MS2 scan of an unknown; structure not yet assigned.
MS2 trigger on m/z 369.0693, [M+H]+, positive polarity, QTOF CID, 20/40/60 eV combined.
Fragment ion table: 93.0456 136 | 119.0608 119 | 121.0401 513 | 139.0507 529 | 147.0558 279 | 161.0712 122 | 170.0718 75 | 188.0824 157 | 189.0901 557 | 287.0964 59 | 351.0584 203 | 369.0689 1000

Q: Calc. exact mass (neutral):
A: 368.0613
Q: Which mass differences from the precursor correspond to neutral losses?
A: H2O (water) to 351.0584
Q: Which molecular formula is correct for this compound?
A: C14H16N4O4S2
Q: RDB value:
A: 9
Q: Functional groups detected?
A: carboxylic acid; aniline nitrogen; sulfonamide; pyridine; piperazine; thiazole
Q: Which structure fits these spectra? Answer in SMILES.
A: Cc1nc(S(=O)(=O)N2CCN(c3ncccc3C(=O)O)CC2)cs1
